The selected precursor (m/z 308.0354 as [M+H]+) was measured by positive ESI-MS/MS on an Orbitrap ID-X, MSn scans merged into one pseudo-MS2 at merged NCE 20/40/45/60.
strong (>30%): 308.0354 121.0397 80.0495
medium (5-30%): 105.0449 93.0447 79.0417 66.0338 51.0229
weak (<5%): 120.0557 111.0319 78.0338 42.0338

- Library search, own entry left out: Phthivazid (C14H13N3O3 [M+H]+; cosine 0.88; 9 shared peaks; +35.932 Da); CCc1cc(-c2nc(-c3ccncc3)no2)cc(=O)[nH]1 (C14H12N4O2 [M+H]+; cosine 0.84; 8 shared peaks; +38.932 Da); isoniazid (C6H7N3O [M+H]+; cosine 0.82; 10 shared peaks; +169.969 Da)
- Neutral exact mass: 307.0279
- What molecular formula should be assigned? C14H11Cl2N3O
- Determine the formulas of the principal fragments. 121.0397 C6H5N2O+; 120.0557 C6H6N3+; 105.0449 C6H5N2+; 93.0447 C5H5N2+; 80.0495 C5H6N+; 79.0417 C5H5N+; 78.0338 C5H4N+
- What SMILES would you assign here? N(NC(=O)c1ccncc1)=C(C)c1ccc(Cl)c(Cl)c1
